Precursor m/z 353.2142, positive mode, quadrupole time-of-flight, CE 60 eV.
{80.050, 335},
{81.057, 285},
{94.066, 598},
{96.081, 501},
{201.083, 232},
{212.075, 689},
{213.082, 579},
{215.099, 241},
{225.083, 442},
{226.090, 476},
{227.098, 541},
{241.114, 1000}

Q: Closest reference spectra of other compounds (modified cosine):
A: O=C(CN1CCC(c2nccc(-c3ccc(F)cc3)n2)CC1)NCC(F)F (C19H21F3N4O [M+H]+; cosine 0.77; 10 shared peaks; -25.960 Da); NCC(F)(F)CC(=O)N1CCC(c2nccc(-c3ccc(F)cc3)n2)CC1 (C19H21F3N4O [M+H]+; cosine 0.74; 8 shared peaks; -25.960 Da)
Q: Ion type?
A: [M+H]+
Q: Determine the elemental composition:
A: C21H25FN4
Q: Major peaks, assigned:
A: 241.114 C15H14FN2+; 227.098 C14H12FN2+; 213.082 C13H10FN2+; 212.075 C13H9FN2+; 94.066 C6H8N+
Q: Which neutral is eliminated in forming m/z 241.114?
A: C6H12N2
Q: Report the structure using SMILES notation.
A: Fc1ccc(-c2ccnc(C3CCN(CC45CNCC4C5)CC3)n2)cc1
Q: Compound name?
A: 1-({4-[4-(4-fluorophenyl)pyrimidin-2-yl]piperidin-1-yl}methyl)-3-azabicyclo[3.1.0]hexane
